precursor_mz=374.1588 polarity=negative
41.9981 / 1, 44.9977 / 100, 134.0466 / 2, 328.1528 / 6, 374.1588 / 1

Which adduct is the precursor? [M+HCOO]-. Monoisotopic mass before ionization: 329.1600. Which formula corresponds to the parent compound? C15H19N7O2. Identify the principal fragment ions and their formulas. 328.1528 C15H18N7O2-. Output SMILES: O=C1CN(C(=O)C2CCN(c3ccc4nncn4n3)CC2)CCN1. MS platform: Orbitrap ID-X. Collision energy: merged NCE 15/20/60.
